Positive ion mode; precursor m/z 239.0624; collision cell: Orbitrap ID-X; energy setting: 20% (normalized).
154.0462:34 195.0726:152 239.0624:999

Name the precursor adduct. [M+H]+. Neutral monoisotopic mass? 238.0554. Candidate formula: C11H8F2N2O2. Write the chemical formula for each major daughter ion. 195.0726 C10H9F2N2+. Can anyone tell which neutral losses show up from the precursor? CO2 (carbon dioxide) to 195.0726. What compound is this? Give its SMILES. Cc1c(C(=O)O)cnn1-c1ccc(F)cc1F. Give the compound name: 1-(2,4-difluorophenyl)-5-methyl-1H-pyrazole-4-carboxylic acid.
